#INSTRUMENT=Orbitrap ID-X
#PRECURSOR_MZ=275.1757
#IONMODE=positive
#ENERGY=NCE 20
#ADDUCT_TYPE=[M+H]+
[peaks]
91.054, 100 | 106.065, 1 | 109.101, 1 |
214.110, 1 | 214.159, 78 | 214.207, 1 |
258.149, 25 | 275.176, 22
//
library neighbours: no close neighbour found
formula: C16H22N2O2
neutral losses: H3N (ammonia) to 258.149
groups: primary amine; carbamate; benzene ring
smiles: NC12CCCC(NC(=O)OCc3ccccc3)(CC1)C2
